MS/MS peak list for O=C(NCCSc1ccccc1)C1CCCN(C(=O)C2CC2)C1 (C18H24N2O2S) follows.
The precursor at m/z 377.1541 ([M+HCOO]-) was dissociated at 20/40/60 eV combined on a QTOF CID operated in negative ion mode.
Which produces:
109.012 100 "C6H5S-"
316.110 5
331.148 18 "C18H23N2O2S-"
